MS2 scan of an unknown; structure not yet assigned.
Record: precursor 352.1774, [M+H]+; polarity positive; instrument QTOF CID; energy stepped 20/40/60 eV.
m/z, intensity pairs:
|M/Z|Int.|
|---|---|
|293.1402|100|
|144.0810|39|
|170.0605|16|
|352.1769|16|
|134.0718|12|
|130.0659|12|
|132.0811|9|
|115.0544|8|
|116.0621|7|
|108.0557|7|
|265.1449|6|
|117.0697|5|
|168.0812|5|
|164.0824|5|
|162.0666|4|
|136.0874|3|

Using [M+H]+, the arithmetic 352.1774 - 1.0073 gives 351.1701 Da for M.
Formula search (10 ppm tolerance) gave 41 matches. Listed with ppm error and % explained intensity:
C19H21N5O2 +1.7 ppm, 100%
C17H26N3O3P -3.0 ppm, 100%
C14H22ClN9 +4.1 ppm, 98%
Result: C19H21N5O2 (+1.7 ppm, RDBE 12). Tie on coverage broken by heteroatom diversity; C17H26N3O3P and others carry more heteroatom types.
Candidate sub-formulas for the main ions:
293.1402 C17H17N4O+, loss of C2H5NO
170.0605 C11H8NO+, loss of C8H14N4O
144.0810 C10H10N+, loss of C9H12N4O2
134.0718 C7H8N3+, loss of C12H14N2O2
132.0811 C9H10N+, loss of C10H12N4O2
130.0659 C9H8N+, loss of C10H14N4O2
116.0621 C9H8+, loss of C10H14N5O2
115.0544 C9H7+, loss of C10H15N5O2
108.0557 C5H6N3+, loss of C14H16N2O2
Solution: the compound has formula C19H21N5O2 and SMILES CNC(=O)C1Cc2ccccc2CN1Cc1cc(-c2cnn(C)c2)no1.
